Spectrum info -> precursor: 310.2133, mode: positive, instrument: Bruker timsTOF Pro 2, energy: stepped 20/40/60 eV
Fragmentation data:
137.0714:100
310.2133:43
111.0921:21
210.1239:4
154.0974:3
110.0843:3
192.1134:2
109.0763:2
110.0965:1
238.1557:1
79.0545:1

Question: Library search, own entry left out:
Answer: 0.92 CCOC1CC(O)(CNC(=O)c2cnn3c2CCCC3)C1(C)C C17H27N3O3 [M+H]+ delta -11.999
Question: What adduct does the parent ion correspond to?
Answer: [M+H]+
Question: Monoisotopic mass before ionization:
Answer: 309.2052
Question: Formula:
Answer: C16H27N3O3
Question: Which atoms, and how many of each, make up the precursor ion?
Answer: C16H28N3O3+
Question: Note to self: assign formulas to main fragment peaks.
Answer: 210.1239 C10H16N3O2+; 137.0714 C7H9N2O+; 111.0921 C6H11N2+
Question: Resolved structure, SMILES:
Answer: CCOC1CC(O)(CNC(=O)c2c(C)nn(C)c2C)C1(C)C
